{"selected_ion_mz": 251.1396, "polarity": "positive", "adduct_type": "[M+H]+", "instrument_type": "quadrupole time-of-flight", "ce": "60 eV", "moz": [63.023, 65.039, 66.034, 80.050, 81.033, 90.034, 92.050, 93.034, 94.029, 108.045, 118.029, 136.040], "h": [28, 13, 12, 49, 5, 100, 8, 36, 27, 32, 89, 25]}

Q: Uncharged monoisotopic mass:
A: 250.1317
Q: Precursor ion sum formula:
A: C13H19N2O3+
Q: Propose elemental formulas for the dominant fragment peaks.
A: 118.029 C7H4NO+, 108.045 C6H6NO+, 94.029 C5H4NO+, 90.034 C6H4N+, 80.050 C5H6N+
Q: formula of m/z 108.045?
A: C6H6NO+
Q: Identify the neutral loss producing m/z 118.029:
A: C6H15NO2
Q: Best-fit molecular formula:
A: C13H18N2O3
Q: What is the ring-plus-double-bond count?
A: 6
Q: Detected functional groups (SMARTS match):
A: carboxylic acid; amide; pyridine
Q: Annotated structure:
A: Cc1nc(C(=O)NC(C)C(C)C)ccc1C(=O)O
